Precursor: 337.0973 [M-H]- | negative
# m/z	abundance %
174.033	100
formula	C14H18N4O4S
smiles	Cc1cnn(C)c1S(=O)(=O)NCC(Cc1ccccn1)C(=O)O
instrument	Orbitrap ID-X
collision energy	30% (normalized)
